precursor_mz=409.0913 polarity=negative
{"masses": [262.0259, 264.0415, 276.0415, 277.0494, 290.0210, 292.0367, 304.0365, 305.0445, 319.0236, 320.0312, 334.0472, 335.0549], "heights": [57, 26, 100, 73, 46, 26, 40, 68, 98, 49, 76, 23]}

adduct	[M-H]-
candidate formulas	C26H16ClFN2 (-0.1 ppm), C12H24FO12P (-0.9 ppm), C26H18O3S (+2.2 ppm), C22H18O8 (-3.9 ppm); 114 CHNOPSFCl formulas within 5 ppm
formula	C22H18O8
groups	lactone; phenol; methoxy; benzene ring
smiles	COc1cc(-c2c3c(c(O)c4cc5c(cc24)OCO5)COC3=O)cc(OC)c1OC
name	Dehydropodophyllotoxin
instrument	Orbitrap ID-X
collision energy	NCE 60%
